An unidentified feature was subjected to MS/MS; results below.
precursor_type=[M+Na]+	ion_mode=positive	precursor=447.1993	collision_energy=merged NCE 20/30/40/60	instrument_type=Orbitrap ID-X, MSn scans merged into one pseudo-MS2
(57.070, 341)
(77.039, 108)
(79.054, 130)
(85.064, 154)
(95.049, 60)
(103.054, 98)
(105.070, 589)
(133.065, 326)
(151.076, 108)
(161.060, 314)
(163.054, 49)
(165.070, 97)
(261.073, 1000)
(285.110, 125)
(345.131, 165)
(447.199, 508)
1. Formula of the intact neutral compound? C22H32O8
2. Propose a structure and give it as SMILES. C(C)(C)CC(=O)OCC1=COC(OC(=O)CC(C)C)C2C1CC(OC(C)=O)C21CO1
3. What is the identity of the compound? Didrovaltrate
4. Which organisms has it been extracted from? Valeriana officinalis, Valeriana jatamansi, Valeriana edulis, among others
